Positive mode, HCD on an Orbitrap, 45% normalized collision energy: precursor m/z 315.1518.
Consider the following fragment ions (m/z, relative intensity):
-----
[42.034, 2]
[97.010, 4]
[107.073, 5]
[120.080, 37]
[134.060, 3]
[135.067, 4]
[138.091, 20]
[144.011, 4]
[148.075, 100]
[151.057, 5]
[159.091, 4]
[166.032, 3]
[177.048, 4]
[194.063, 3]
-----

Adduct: [M+H]+
Formula: C18H22N2OS
Smiles: Cc1ccccc1NC(=O)CN1CCC(c2cccs2)CC1
